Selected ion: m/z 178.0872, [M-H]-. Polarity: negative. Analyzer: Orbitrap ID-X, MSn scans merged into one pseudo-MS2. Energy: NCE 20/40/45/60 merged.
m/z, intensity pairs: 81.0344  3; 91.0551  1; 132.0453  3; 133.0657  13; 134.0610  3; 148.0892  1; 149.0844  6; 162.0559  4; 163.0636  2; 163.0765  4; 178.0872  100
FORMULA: C10H13NO2
FRAGMENTS: 163.0765 C10H11O2-; 162.0559 C9H8NO2-; 149.0844 C9H11NO-; 133.0657 C9H9O-
CLASS: Monoterpenoids
SMILES: Cc1cc(O)c(C(C)C)cc1N=O
